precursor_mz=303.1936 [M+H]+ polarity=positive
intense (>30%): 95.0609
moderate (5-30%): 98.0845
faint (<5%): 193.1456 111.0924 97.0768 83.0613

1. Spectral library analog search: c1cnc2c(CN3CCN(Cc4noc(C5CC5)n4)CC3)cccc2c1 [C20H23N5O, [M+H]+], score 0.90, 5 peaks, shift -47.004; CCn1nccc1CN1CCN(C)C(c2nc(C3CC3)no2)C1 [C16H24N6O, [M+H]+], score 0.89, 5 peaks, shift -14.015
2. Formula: C15H22N6O
3. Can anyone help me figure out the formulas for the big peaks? 193.1456 C10H17N4+, 98.0845 C5H10N2+, 97.0768 C5H9N2+, 95.0609 C5H7N2+
4. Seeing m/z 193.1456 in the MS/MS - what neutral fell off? C5H6N2O
5. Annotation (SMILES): CN1CCN(Cc2ccnn2C)CC1c1nc(C2CC2)no1
6. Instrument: Bruker timsTOF Pro 2
7. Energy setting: 40 eV
8. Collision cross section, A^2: 168.2
